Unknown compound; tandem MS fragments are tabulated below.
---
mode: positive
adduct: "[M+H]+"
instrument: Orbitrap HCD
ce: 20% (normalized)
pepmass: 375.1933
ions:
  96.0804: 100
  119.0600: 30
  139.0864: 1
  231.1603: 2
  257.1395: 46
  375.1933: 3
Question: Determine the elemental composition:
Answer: C21H22N6O
Question: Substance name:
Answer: Glasdegib
Question: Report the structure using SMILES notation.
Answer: CN1CCC(NC(=O)Nc2ccc(C#N)cc2)CC1c1nc2ccccc2[nH]1
